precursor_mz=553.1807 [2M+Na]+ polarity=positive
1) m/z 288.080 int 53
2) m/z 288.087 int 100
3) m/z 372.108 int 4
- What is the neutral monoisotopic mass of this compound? 265.0950
- From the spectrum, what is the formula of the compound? C13H15NO5
- Which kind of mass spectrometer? Bruker timsTOF Pro 2
- Which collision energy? 20 eV
- CCS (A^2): 208.4
